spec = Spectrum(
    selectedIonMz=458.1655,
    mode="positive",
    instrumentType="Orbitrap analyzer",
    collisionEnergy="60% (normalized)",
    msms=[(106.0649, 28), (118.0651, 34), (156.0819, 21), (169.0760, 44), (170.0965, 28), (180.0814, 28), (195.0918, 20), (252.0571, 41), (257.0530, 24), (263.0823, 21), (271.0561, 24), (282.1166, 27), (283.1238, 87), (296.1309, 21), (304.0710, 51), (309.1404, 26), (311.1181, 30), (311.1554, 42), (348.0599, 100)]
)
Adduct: [M+H]+
Formula: C25H23N5O2S
Name: bisindolylmaleimide IX
Smiles: Cn1cc(C2=C(c3cn(CCCSC(=N)N)c4ccccc34)C(=O)NC2=O)c2ccccc21
